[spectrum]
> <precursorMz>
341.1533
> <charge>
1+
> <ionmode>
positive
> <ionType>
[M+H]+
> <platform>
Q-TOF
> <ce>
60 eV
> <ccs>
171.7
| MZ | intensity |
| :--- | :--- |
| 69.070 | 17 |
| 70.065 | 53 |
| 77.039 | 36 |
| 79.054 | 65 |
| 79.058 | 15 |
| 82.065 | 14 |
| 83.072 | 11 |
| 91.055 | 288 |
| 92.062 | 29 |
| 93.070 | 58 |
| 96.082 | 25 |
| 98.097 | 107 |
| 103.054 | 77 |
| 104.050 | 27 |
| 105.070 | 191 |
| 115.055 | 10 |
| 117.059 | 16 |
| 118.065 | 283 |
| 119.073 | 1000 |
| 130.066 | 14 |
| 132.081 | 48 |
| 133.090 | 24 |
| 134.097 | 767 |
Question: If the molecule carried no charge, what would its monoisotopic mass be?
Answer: 340.1457
Question: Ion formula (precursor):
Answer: C16H25N2O4S+
Question: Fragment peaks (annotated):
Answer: 134.097 C9H12N+, 119.073 C8H9N+, 118.065 C8H8N+, 105.070 C8H9+, 91.055 C7H7+
Question: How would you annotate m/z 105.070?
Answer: C8H9+
Question: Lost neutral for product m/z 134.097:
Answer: C7H13NO4S
Question: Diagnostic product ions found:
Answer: 91.055 = benzyl/tropylium, 77.039 = phenyl
Question: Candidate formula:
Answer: C16H24N2O4S
Question: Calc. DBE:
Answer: 6
Question: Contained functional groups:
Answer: carboxylic acid; sulfonamide; benzene ring
Question: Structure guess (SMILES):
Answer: CN(C(Cc1ccccc1)C(=O)O)S(=O)(=O)N1CCCCCC1
